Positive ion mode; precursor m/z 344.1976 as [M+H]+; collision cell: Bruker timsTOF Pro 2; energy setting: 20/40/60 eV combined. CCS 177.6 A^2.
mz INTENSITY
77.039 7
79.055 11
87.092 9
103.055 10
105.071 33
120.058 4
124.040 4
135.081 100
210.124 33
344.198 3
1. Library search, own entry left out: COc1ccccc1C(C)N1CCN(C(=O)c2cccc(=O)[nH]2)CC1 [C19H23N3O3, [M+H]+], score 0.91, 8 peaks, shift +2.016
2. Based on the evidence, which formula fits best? C19H25N3O3
3. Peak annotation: 210.124 C10H16N3O2+, 135.081 C9H11O+, 124.040 C6H6NO2+, 105.071 C8H9+, 103.055 C8H7+, 87.092 C4H11N2+, 79.055 C6H7+, 77.039 C6H5+
4. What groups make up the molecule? amide, methoxy, tertiary amine, benzene ring, piperazine
5. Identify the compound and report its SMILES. COc1ccccc1C(C)N1CCN(C(=O)Cc2cc(C)on2)CC1
6. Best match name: 1-{4-[1-(2-methoxyphenyl)ethyl]piperazin-1-yl}-2-(5-methyl-1,2-oxazol-3-yl)ethan-1-one
